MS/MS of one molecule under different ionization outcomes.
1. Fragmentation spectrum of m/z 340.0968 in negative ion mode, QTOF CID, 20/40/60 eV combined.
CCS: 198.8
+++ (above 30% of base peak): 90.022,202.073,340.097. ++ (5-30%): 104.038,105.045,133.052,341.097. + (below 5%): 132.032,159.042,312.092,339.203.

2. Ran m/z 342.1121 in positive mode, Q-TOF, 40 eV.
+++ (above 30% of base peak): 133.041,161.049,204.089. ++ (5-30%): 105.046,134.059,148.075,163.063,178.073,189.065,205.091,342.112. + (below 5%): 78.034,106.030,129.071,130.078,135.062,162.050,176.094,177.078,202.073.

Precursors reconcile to 341.1041 from 340.0968 as [M-H]-; 341.1048 from 342.1121 as [M+H]+.
{"formula": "C17H16ClN5O", "fragments": "from the [M-H]- precursor, 202.073 C9H8N5O-, 133.052 C6H5N4-", "smiles": "Cn1nnc2cc(C(=O)NC3CC(c4ccc(Cl)cc4)C3)cnc21"}
